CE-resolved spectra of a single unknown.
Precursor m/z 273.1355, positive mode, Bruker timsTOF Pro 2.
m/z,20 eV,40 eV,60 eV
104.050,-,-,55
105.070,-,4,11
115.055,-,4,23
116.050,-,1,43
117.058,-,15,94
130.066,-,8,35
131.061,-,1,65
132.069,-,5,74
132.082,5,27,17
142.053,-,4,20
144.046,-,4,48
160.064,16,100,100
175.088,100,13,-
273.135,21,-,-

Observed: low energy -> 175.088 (C10H11N2O+) base peak; high energy -> 160.064 (C9H8N2O+) base peak.
Q: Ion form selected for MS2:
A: [M+H]+
Q: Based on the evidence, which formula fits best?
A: C14H16N4O2
Q: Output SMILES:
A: c12c(NCc3nc(CC)no3)cccc1C(=O)NCC2
